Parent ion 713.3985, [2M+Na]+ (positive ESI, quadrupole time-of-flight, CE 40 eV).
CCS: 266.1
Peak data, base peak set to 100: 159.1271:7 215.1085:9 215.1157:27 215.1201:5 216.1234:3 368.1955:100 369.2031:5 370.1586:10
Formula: C19H27N3O3
Putative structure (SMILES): O=C(NCc1ccccc1N1CCOCC1)NC1CCOC1C1CC1
